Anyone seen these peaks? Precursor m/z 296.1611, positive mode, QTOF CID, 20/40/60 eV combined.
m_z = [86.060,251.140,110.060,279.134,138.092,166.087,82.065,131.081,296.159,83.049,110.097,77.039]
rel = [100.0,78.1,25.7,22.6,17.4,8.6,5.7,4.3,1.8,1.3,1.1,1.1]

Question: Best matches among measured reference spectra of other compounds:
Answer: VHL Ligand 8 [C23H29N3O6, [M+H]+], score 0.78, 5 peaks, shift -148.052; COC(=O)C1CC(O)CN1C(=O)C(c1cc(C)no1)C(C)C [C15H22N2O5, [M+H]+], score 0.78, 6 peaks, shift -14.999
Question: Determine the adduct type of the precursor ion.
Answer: [M+H]+
Question: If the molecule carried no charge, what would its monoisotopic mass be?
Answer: 295.1532
Question: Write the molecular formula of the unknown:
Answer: C14H21N3O4
Question: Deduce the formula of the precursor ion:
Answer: C14H22N3O4+
Question: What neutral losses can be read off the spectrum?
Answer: H3N (ammonia) to 279.134, CH3NO (formamide (or NH3 + CO)) to 251.140
Question: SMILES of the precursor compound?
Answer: CCc1noc(CC)c1CC(=O)N1CCOCC1C(N)=O
